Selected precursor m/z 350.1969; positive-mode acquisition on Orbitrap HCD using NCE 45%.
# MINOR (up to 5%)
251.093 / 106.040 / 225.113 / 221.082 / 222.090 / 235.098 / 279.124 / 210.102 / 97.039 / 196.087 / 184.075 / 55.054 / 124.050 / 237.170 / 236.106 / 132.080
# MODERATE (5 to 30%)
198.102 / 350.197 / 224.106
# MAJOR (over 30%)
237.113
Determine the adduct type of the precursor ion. [M+H]+
Enter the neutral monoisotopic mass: 349.1903
Identify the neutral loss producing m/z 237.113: C6H11NO
Anyone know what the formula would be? C20H23N5O
Contained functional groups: amide; benzene ring; imidazole
Propose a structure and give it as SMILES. Cc1ccc(-c2nc3cnccn3c2NCCC(=O)NCC2CC2)cc1
Any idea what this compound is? N-(CYCLOPROPYLMETHYL)-3-{[2-(4-METHYLPHENYL)IMIDAZO[1,2-A]PYRAZIN-3-YL]AMINO}PROPANAMIDE
